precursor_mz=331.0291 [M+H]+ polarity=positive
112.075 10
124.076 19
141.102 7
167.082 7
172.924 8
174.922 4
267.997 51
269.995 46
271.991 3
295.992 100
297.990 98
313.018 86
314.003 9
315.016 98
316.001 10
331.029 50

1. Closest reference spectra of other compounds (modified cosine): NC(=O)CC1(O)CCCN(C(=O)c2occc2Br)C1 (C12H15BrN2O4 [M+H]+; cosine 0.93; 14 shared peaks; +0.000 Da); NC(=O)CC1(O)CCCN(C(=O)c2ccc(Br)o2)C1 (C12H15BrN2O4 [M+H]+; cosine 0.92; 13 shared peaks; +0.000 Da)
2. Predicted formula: C12H15BrN2O4
3. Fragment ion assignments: 314.003 C12H13BrNO4+; 313.018 C12H14BrN2O3+; 295.992 C12H11BrNO3+; 267.997 C11H11BrNO2+; 172.924 C5H2BrO2+; 167.082 C8H11N2O2+; 124.076 C7H10NO+; 112.075 C6H10NO+
4. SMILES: NC(=O)CC1(O)CCCN(C(=O)c2cc(Br)co2)C1
5. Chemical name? 2-[1-(4-bromofuran-2-carbonyl)-3-hydroxypiperidin-3-yl]acetamide
6. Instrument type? Bruker timsTOF Pro 2
7. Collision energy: 20 eV
8. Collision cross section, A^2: 162.9
